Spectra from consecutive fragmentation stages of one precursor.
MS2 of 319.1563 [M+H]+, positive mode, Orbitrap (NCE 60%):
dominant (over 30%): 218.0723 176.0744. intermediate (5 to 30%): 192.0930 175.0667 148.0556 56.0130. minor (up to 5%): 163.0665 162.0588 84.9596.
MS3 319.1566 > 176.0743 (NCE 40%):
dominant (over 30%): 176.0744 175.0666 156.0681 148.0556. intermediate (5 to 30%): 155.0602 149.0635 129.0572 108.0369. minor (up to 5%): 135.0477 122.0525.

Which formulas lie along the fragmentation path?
C16H20FN4O2+ -(C6H11N2O2)-> C10H9FN2+
{"formula": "C16H19FN4O2", "name": "1-{[3-fluoro-4-(1H-imidazol-1-yl)phenyl]methyl}-3-(3-methyloxolan-3-yl)urea", "smiles": "CC1(NC(=O)NCc2ccc(-n3ccnc3)c(F)c2)CCOC1"}
